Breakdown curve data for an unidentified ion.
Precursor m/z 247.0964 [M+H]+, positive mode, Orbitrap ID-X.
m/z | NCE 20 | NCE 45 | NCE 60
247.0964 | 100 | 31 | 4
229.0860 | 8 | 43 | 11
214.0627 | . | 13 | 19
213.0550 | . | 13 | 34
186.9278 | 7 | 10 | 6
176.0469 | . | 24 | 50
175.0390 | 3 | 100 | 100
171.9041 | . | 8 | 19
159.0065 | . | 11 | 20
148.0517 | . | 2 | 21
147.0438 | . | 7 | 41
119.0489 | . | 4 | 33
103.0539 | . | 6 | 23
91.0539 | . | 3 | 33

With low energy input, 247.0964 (C14H15O4+) is the prominent product ion; with high energy input, 175.0390 (C10H7O3+) is.
{"formula": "C14H14O4", "smiles": "CC(C)(O)C1Cc2cc3ccc(=O)oc3cc2O1", "name": "Nodakenetin", "reported_from": "Angelica gigas, Angelica decursiva, Angelica dahurica and 51 more"}
